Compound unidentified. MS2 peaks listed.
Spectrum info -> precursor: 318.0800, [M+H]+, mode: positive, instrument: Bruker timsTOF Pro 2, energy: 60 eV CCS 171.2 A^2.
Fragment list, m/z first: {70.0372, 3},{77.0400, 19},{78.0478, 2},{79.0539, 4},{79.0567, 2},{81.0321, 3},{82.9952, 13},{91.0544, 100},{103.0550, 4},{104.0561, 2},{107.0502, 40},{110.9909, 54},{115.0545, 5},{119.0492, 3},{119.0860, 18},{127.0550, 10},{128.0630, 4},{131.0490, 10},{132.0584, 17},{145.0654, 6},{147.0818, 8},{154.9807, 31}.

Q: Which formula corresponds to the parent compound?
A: C16H15NO4S
Q: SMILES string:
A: O=C(O)c1ccc(C(=O)NCC2CCOc3ccccc32)s1
